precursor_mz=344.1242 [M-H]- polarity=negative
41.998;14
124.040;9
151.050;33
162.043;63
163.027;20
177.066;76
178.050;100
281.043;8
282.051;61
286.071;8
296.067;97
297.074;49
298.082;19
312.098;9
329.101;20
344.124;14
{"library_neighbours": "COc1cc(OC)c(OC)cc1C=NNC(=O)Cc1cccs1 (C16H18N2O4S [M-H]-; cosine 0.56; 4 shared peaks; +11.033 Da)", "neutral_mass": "345.1325", "formula": "C17H19N3O5", "fragments": "329.101 C16H15N3O5-; 298.082 C15H12N3O4-; 296.067 C15H10N3O4-; 178.050 C9H8NO3-; 177.066 C9H9N2O2-; 162.043 C8H6N2O2-; 151.050 C7H7N2O2-; 41.998 CNO-", "neutral_losses": "CH3 (a methyl radical) to 329.101", "diagnostic_ions": "41.998 = cyanate", "smiles": "COc1cc(OC)c(OC)cc1C=NNC(=O)c1ccc(=O)n(C)c1", "instrument": "Orbitrap ID-X", "collision_energy": "30% (normalized)"}
